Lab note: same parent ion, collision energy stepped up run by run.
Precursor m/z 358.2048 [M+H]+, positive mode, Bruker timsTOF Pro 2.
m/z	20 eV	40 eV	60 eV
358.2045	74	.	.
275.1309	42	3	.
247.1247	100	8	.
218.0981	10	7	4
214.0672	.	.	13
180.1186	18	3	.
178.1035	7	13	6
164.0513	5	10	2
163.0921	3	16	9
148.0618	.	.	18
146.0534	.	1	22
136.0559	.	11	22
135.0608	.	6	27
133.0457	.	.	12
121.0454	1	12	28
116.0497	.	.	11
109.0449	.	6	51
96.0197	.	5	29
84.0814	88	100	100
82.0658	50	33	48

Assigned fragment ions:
275.1309 C14H16FN4O+, 180.1186 C11H15FN+, 178.1035 C11H13FN+, 163.0921 C11H12F+, 148.0618 C6H6N5+, 146.0534 C10H7F+, 136.0559 C8H7FN+, 135.0608 C9H8F+
Which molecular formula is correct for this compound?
C19H24FN5O
Give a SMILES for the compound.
CC1CCN(C(=O)c2cn(C3CCNCC3)nn2)C1c1cccc(F)c1
